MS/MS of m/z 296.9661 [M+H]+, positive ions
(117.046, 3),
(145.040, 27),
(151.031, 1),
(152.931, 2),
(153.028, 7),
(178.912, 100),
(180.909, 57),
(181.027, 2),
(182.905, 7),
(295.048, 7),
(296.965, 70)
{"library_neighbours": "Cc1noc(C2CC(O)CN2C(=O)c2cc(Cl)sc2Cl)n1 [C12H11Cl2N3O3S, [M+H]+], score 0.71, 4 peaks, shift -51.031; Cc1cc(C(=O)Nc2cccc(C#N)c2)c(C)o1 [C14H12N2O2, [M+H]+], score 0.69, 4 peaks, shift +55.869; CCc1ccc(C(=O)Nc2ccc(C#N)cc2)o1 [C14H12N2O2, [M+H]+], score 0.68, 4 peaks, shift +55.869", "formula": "C12H6Cl2N2OS", "precursor_ion": "C12H7Cl2N2OS+", "fragments": "178.912 C5HCl2OS+; 145.040 C8H5N2O+", "rdbe": "10", "smiles": "N#Cc1cccc(NC(=O)c2cc(Cl)sc2Cl)c1", "instrument": "Bruker timsTOF Pro 2", "collision_energy": "20 eV", "ccs": "165.9"}
